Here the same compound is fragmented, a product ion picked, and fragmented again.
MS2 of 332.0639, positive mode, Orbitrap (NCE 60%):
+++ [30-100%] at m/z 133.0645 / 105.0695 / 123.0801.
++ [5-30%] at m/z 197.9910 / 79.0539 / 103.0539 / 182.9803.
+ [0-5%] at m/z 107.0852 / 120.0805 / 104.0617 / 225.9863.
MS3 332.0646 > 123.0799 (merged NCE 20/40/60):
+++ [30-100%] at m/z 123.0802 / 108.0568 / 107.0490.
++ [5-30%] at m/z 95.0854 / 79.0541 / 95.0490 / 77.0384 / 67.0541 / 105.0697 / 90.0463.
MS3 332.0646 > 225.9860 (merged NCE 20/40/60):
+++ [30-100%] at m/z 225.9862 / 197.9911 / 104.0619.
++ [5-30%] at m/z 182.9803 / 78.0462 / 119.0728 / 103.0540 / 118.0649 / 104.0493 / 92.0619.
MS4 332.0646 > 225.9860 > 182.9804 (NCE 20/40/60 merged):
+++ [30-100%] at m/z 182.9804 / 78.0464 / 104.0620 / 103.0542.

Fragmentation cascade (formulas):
C17H19BrNO+ -(C8H10)-> C9H9BrNO+ -(CHNO)-> C8H8Br+
{"adduct": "[M+H]+", "formula": "C17H18BrNO", "smiles": "Cc1cc(C)cc(C(=O)Nc2c(C)cc(Br)cc2C)c1"}
